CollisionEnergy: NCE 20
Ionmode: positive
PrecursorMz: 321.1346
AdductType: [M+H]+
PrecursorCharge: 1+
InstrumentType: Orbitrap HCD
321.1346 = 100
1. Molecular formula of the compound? C18H16N4O2
